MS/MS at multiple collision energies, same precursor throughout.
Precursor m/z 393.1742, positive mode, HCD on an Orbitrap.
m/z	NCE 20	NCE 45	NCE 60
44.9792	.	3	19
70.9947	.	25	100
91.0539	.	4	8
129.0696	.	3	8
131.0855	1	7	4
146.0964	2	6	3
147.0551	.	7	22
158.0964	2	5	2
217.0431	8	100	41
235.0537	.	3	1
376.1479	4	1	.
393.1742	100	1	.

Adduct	[M+H]+
Formula	C22H24N4OS
Smiles	NCC1CN(Cc2csc(-c3ccc(C(N)=O)cc3)n2)CC1c1ccccc1
